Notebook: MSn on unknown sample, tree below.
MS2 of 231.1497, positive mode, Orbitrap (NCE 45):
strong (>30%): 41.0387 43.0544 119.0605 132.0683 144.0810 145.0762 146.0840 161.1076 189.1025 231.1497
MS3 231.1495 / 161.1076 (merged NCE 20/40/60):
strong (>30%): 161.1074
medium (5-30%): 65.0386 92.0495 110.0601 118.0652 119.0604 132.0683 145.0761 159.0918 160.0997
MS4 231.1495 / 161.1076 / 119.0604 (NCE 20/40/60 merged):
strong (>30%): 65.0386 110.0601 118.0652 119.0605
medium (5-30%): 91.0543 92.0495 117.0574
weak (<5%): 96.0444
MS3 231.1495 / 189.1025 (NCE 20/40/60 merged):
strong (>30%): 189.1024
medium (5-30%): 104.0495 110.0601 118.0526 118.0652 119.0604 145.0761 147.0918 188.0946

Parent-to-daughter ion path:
C14H19N2O+, minus C4H6O gives C10H13N2+, minus C3H6 gives C7H7N2+
C14H19N2O+, minus C3H6 gives C11H13N2O+
{"adduct": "[M+H]+", "formula": "C14H18N2O", "smiles": "CC(C)C(=O)c1c(C(C)C)nn2ccccc12", "name": "ibudilast"}
